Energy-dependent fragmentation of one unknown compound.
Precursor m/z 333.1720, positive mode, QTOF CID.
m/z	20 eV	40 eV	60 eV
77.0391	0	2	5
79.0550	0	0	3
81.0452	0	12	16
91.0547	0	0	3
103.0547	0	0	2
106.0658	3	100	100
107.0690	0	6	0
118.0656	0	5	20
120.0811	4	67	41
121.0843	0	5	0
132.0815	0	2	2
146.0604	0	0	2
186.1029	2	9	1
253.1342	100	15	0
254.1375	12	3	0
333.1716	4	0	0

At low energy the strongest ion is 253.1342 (C16H17N2O+), but at high energy 106.0658 (C7H8N+) outgrows it.
How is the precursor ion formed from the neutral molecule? [M+H]+. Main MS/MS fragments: 253.1342 C16H17N2O+, 120.0811 C8H10N+, 118.0656 C8H8N+, 106.0658 C7H8N+, 81.0452 C4H5N2+. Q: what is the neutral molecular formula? C20H20N4O. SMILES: O=C(Cc1ccc(NCc2ncc[nH]2)cc1)N1CCc2ccccc21.
